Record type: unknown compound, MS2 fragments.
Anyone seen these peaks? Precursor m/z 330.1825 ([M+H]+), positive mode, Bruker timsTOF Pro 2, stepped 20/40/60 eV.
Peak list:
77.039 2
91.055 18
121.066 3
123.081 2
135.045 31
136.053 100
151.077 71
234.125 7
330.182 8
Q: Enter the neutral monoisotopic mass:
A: 329.1739
Q: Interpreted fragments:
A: 234.125 C12H16N3O2+; 151.077 C9H11O2+; 135.045 C8H7O2+; 91.055 C7H7+
Q: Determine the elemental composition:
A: C18H23N3O3
Q: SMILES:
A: COc1cccc(Cn2nccc2NC(=O)C2CCCC2)c1OC
